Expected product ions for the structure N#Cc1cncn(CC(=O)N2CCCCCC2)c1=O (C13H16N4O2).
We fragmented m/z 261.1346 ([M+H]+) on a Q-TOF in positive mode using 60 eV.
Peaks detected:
**above 30% of base peak** 98.0969 [C6H12N+]
**5-30%** 112.1126 [C7H14N+] 81.0703 [C6H9+] 79.0547 [C6H7+] 70.0651 [C4H8N+] 77.0385 68.0136 [C3H2NO+] 100.1113 [C6H14N+]
**below 5%** 82.0656 [C5H8N+] 69.0699 [C5H9+] 68.0493 [C4H6N+]
Collision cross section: 166.1
